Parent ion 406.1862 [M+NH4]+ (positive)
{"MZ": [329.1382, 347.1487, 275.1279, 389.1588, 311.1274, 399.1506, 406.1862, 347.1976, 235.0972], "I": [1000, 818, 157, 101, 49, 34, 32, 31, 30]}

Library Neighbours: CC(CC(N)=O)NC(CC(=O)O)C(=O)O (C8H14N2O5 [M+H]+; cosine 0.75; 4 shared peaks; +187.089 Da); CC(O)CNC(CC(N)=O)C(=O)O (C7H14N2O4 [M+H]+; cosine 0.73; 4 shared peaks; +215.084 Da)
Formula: C21H24O7
Class: Naphthopyrans
Smiles: C12CC(OC(C)=O)C3C4CC(CC3C1(C)CC(c1ccoc1)OC2=O)OC4=O
Name: 8-epidiosbulbin E acetate
Reported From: Dioscorea bulbifera
Instrument: Orbitrap ID-X
Collision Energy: NCE 15
